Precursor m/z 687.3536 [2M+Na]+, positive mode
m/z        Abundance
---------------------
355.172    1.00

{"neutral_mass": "332.1824", "formula": "C15H23F3N4O", "instrument": "Bruker timsTOF Pro 2", "collision_energy": "40 eV", "ccs": "266.6"}
